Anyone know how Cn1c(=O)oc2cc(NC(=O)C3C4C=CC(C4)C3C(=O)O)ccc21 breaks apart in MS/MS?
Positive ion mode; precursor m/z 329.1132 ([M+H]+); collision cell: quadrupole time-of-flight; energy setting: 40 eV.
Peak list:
245.056(1.000)
165.067(0.858)
203.045(0.520)
99.009(0.401)
217.061(0.363)
188.035(0.287)
201.066(0.255)
164.059(0.216)
173.072(0.171)
160.039(0.143)
93.070(0.127)
163.052(0.120)
132.045(0.101)
91.055(0.098)
199.052(0.076)
150.044(0.065)
